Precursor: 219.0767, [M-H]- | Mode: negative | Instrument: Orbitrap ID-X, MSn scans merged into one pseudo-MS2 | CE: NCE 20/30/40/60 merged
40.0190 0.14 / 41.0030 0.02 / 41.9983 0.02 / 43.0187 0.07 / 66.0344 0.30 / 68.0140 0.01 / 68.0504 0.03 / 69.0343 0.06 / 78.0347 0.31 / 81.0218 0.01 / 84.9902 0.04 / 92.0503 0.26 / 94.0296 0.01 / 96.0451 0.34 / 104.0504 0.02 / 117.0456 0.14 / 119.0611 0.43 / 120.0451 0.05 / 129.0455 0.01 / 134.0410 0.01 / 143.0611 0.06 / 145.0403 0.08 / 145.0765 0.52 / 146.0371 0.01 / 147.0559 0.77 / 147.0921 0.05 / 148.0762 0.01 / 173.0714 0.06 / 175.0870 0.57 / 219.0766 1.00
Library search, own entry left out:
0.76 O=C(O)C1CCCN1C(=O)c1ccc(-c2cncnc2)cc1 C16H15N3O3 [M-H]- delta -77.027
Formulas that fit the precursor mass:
C6H13ClN6O (+0.2 ppm), C6H12F4N2O2 (+2.2 ppm), C9H14F2N2S (-2.7 ppm), C11H12N2O3 (-3.7 ppm); 5 CHNOPSFCl formulas within 5 ppm
Provide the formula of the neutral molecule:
C11H12N2O3
RDBE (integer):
7
Molecular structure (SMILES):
O=C(O)C1CCCN1C(=O)c1ccncc1
